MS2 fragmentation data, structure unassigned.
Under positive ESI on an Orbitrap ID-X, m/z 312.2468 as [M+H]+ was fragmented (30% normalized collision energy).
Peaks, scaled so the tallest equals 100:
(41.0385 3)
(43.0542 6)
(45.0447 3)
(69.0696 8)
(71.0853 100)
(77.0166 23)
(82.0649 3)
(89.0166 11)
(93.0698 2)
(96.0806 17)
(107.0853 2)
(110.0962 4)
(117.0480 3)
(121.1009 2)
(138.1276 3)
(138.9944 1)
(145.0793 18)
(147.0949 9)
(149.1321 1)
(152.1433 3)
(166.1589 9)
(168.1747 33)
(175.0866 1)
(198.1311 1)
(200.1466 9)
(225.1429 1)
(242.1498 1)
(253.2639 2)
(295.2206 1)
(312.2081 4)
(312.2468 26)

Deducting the [M+H]+ adduct from the precursor gives 312.2468 - 1.0073 = 311.2395 Da.
The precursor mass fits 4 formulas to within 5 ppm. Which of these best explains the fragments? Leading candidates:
C17H33N3S 0.0 ppm, 98%
C9H29N9O3 +0.6 ppm, 39%
C14H31F2N3O2 +3.5 ppm, 39%
C19H34ClN +5.0 ppm, 70%
With C17H33N3S, the peak at m/z 145.0793 becomes C6H13N2S+; with C19H34ClN it stays unassigned.
Fragment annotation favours C17H33N3S, with a 0.0 ppm error and RDBE of 3.
Candidate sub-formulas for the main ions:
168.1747 C11H22N+, loss of C6H12N2S
145.0793 C6H13N2S+, loss of C11H21N
96.0806 C6H10N+, loss of C11H24N2S
89.0166 C2H5N2S+, loss of C15H29N
71.0853 C5H11+, loss of C12H23N3S
Fragments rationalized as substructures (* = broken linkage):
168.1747 *NC1(*)CCC(C(C)(C)CC)CC1
145.0793 *N=C(S)N(*)CCC(C)C
Final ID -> CCC(C)(C)C1CCC2(CC1)N=C(S)N(CCC(C)C)N2 | C17H33N3S
